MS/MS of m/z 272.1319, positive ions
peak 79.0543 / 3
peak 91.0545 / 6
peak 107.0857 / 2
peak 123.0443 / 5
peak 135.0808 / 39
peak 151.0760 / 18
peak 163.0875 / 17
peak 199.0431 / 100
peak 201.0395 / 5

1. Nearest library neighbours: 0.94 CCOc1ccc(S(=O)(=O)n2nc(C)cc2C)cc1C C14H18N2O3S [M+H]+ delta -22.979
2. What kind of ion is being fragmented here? [M+H]+
3. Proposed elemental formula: C13H21NO3S
4. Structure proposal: CCOc1ccc(S(=O)(=O)NCC(C)C)cc1C
5. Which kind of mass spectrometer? Bruker timsTOF Pro 2
6. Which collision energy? 20 eV
7. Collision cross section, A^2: 165.0
